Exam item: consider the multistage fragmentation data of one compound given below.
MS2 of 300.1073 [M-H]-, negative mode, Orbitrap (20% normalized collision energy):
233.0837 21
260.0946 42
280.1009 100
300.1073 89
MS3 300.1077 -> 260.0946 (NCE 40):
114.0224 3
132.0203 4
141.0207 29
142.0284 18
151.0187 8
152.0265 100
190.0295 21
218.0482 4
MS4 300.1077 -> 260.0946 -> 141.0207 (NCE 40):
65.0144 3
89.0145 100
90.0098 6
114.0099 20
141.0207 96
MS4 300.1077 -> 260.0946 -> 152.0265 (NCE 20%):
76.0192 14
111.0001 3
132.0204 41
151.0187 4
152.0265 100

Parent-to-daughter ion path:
C12H13F3N5O- -(F2H2)-> C12H11FN5O- -(C6H8N2)-> C6H3FN3O-
{"formula": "C12H14F3N5O", "smiles": "Cc1[nH]nc(C(F)(F)F)c1C(=O)Nc1cnn(C(C)C)c1"}
